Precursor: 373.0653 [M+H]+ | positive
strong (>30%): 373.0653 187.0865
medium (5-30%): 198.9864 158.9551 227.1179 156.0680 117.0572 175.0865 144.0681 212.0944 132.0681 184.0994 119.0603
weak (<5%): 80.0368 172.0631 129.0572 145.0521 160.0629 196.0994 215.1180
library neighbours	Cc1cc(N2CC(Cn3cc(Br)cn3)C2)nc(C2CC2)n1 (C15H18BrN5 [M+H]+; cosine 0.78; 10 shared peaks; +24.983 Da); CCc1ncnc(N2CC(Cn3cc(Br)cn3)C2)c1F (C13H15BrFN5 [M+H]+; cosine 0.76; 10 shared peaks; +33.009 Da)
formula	C17H17BrN4O
name	4-{3-[(4-bromo-1H-pyrazol-1-yl)methyl]azetidin-1-yl}-6-methoxyquinoline
smiles	COc1ccc2nccc(N3CC(Cn4cc(Br)cn4)C3)c2c1
instrument	Orbitrap ID-X, MSn scans merged into one pseudo-MS2
collision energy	merged NCE 20/40/45/60
